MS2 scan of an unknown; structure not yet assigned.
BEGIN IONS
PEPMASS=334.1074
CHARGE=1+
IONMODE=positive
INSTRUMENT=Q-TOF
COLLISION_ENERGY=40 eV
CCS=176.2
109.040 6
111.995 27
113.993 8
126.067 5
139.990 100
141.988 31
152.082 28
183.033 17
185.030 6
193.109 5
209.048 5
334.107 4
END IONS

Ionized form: [M+H]+. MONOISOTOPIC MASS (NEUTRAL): 333.0993. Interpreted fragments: 152.082 C7H10N3O+, 139.990 C6H3ClNO+, 111.995 C5H3ClN+. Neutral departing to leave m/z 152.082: C8H7ClN2O. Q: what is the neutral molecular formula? C15H16ClN5O2. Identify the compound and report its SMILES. COc1ccnc(N2CCN(C(=O)c3ccncc3Cl)CC2)n1.
